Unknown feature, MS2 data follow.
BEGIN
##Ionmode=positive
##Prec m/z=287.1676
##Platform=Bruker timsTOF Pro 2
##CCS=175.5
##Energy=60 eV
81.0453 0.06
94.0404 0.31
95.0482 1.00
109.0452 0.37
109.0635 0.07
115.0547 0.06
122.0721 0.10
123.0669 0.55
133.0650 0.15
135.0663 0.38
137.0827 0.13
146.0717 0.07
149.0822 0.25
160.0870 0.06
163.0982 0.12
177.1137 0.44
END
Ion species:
[M+H]+
Which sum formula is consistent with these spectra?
C16H19FN4
Tentative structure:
Nc1nccc(N2CCC(Cc3cccc(F)c3)CC2)n1
Proper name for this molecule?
4-{4-[(3-fluorophenyl)methyl]piperidin-1-yl}pyrimidin-2-amine
